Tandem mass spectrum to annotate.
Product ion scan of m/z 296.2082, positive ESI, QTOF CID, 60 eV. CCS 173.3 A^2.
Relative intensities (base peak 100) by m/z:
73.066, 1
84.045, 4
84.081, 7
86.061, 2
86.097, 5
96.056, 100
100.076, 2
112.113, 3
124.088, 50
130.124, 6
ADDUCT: [M+H]+
FORMULA: C14H25N5O2
SMILES: CCC1CN(C(=O)NCc2nn(CC)nc2C)CCCO1
